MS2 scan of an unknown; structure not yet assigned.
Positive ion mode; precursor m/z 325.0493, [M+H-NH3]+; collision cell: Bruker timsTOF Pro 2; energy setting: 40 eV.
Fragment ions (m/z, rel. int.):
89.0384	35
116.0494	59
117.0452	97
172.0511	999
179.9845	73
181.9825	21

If [M+H-NH3]+ is correct, the neutral compound is 325.0493 + 16.0193 = 341.0686 Da.
Mass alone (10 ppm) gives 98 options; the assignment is C16H12ClN5O2, error +1.8 ppm, RDBE 13.
Main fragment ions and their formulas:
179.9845 C8H3ClNO2+, loss of C8H7N3
172.0511 C9H6N3O+, loss of C7H4ClNO
117.0452 C7H5N2+, loss of C9H5ClN2O2
Fragments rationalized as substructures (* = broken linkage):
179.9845 *C(=O)Nc1cccc(Cl)c1C(*)=O
172.0511 *C(=O)c1cnn(-c2ccccc2)n1
Matched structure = N-(2-carbamoyl-3-chlorophenyl)-2-phenyl-2H-1,2,3-triazole-4-carboxamide, C16H12ClN5O2, NC(=O)c1c(Cl)cccc1NC(=O)c1cnn(-c2ccccc2)n1
